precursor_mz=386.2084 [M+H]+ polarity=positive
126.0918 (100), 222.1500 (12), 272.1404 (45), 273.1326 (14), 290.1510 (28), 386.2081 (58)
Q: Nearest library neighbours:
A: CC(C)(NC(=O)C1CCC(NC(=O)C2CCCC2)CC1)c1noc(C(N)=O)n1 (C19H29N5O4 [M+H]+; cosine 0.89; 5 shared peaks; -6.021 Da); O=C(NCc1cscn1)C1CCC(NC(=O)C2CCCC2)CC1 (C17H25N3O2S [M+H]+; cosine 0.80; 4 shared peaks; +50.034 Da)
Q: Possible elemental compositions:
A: C19H32NO5P (-1.8 ppm), C21H27N3O4 (+2.5 ppm), C11H31N9O2S2 (-8.0 ppm), C15H32ClN3O6 (+8.2 ppm); 62 CHNOPSFCl formulas within 10 ppm
Q: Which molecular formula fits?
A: C21H27N3O4
Q: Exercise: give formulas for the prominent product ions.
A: 290.1510 C15H20N3O3+, 272.1404 C15H18N3O2+, 222.1500 C13H20NO2+, 126.0918 C7H12NO+
Q: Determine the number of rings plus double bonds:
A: 10
Q: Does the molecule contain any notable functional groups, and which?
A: amide, benzene ring
Q: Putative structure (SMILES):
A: Cn1c(=O)oc2cc(NC(=O)C3CCC(NC(=O)C4CCCC4)CC3)ccc21
Q: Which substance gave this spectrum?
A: 4-cyclopentaneamido-N-(3-methyl-2-oxo-2,3-dihydro-1,3-benzoxazol-6-yl)cyclohexane-1-carboxamide
Q: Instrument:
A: Bruker timsTOF Pro 2
Q: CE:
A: 20 eV
Q: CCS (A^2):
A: 203.4
